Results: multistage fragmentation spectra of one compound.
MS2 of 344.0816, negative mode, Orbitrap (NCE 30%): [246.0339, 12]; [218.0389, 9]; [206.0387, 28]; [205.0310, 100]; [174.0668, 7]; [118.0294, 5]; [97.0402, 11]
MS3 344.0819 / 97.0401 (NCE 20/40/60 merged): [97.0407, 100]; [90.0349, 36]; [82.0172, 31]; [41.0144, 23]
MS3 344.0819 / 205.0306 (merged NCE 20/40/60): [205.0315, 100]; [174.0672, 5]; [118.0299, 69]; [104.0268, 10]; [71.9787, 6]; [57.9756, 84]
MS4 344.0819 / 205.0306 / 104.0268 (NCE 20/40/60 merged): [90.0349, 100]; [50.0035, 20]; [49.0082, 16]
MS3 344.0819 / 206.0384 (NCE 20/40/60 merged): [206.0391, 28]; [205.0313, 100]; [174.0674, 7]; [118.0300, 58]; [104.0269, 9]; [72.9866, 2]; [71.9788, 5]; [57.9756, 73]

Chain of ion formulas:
C15H14N5O3S-, minus C11H9N3O2S gives C4H5N2O-
C15H14N5O3S-, minus C6H6N2O2 gives C9H8N3OS-
1. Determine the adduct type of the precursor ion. [M-H]-
2. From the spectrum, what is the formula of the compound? C15H15N5O3S
3. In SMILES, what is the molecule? Cc1cc(NC(=O)CSc2nnc(-c3ccc(O)cc3)n2C)no1
